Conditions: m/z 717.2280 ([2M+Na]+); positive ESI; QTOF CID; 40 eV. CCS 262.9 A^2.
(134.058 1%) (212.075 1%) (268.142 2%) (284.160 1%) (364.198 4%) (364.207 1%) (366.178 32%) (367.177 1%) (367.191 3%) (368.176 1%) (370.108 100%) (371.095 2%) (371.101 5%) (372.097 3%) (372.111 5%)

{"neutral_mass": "347.1191", "formula": "C18H21NO4S", "smiles": "c1c(C)c(C)c(S(=O)(=O)NCc2ccc(C(=O)O)cc2)c(C)c1C"}
